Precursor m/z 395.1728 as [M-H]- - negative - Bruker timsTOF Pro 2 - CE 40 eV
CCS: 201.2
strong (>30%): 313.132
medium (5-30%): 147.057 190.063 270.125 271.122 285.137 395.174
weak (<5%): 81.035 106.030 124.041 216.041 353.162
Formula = C21H24N4O4
Smiles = Cc1ccc(C(=O)NCC2CCN(C(=O)c3cc(-c4ccc(C)o4)n[nH]3)CC2)o1
